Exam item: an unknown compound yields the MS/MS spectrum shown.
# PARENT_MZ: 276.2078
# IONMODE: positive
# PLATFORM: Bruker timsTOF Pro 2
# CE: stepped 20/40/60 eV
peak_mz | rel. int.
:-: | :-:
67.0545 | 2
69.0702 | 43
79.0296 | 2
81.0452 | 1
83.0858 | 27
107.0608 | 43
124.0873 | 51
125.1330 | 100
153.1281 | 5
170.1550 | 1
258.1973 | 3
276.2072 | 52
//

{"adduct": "[M+H]+", "formula": "C16H25N3O", "smiles": "CC1CC(C(=O)NC(C)c2cnccn2)CC(C)(C)C1"}
